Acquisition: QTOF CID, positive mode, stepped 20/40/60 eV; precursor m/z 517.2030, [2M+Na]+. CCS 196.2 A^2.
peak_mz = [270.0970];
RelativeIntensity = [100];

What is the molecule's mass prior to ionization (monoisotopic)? 247.1069. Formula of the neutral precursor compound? C11H13N5O2.
